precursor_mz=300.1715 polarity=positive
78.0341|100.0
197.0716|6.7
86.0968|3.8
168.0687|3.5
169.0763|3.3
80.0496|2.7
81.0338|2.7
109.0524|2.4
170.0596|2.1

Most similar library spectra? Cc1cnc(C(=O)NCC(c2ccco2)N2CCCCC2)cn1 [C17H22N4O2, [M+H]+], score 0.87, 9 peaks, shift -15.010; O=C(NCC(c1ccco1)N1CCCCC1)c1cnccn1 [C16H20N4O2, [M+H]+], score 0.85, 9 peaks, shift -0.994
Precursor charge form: [M+H]+
Exact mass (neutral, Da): 299.1634
Provide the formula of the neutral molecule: C17H21N3O2
Assign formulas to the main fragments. 197.0716 C12H9N2O+; 86.0968 C5H12N+; 78.0341 C5H4N+
Which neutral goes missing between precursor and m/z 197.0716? C5H13NO
Which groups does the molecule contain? amide, tertiary amine, pyridine, piperidine, furan
Write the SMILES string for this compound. O=C(NCC(c1ccco1)N1CCCCC1)c1ccccn1
MS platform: Bruker timsTOF Pro 2
Collision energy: 60 eV
CCS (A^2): 168.8
